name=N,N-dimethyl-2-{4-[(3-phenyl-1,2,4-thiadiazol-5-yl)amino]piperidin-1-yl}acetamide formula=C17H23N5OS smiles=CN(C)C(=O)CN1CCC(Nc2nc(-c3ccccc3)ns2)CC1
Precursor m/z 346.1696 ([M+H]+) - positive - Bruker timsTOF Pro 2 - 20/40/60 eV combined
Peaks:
346.170 / 100%,
273.117 / 35%,
230.075 / 71%,
169.134 / 12%,
167.119 / 5%,
127.033 / 19%,
104.050 / 5%,
96.081 / 37%
CCS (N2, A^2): 180.4
